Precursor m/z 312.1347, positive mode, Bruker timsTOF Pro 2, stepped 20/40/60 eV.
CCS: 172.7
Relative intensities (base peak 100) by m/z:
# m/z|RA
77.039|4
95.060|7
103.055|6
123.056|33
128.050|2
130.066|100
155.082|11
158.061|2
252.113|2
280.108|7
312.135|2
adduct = [M+H]+
formula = C17H17N3O3
smiles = [nH]1c(C)cc(NC(=O)Cc2c[nH]c3ccccc23)c1C(=O)OC
